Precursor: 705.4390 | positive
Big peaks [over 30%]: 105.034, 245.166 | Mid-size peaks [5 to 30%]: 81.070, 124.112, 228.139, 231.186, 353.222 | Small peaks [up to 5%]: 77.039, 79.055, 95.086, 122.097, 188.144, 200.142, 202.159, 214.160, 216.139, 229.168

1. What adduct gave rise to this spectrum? [2M+H]+
2. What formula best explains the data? C22H28N2O2
3. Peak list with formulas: 245.166 C15H21N2O+; 228.139 C15H18NO+; 105.034 C7H5O+
4. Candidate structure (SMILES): c1ccccc1C(=O)N1CCC(C2(NC(=O)CCCCC#C)CC2)CC1
5. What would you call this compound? N-[1-(1-benzoylpiperidin-4-yl)cyclopropyl]hept-6-ynamide
6. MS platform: Bruker timsTOF Pro 2
7. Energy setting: 60 eV
8. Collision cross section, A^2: 271.7
